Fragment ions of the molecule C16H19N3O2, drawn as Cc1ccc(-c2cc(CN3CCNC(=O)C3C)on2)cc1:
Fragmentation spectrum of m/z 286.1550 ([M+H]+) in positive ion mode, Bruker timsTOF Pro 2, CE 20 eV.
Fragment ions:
99.093 6 C5H11N2+
127.087 10 C6H11N2O+
158.097 2
160.076 2 C10H10NO+
172.076 6 C11H10NO+
187.124 2 C12H15N2+
189.103 12 C11H13N2O+
215.119 55 C13H15N2O+
258.161 100 C15H20N3O+
286.156 4 C16H20N3O2+
